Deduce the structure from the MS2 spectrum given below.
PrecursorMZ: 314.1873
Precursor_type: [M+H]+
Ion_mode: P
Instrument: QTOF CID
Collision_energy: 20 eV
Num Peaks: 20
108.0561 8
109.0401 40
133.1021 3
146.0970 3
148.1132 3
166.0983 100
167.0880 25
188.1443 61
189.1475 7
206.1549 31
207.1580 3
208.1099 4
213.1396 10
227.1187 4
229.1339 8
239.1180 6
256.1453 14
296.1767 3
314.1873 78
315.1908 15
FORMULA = C18H23N3O2
SMILES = Cc1ccc(C)c(C2CN(C(=O)c3cc(C)n[nH]3)C(C)CO2)c1
